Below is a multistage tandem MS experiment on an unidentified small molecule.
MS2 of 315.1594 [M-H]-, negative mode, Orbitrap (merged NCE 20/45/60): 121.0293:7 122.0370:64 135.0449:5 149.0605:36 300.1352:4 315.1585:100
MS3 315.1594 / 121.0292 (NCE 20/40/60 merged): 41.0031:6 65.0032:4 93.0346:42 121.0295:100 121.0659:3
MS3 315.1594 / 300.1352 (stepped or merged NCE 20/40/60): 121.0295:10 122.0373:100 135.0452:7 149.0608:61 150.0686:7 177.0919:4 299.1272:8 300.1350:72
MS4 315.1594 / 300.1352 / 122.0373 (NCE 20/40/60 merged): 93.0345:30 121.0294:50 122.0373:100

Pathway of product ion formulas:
C19H23O4-, minus C12H18O2 gives C7H5O2-
C19H23O4-, minus CH3 gives C18H20O4-, minus C11H14O2 gives C7H6O2-
formula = C19H24O4
smiles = COc1cc(CC(C)C(C)Cc2ccc(O)c(O)c2)ccc1O
name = Heminordihydroguaiaretic acid
